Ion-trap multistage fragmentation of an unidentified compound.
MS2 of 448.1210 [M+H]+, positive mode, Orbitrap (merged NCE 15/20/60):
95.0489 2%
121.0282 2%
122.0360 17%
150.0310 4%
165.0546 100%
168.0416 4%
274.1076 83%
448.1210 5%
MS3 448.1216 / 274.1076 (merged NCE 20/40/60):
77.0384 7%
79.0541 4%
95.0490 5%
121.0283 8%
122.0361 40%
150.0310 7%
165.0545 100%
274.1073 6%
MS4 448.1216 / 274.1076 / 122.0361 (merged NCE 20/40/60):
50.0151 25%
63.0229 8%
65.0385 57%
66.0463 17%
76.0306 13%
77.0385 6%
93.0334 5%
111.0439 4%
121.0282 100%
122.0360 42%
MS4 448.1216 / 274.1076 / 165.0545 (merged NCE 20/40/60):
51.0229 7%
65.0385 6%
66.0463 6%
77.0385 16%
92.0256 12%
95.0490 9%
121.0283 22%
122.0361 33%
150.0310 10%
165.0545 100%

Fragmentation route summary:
C22H23FNO6S+, minus C7H7FO2S gives C15H16NO4+, minus C8H10NO2 gives C7H6O2+
C22H23FNO6S+, minus C7H7FO2S gives C15H16NO4+, minus C6H7NO gives C9H9O3+
- Formula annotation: C22H22FNO6S
- Structure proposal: COc1cccc(C(=O)NCC(c2ccco2)S(=O)(=O)c2ccc(F)c(C)c2)c1OC
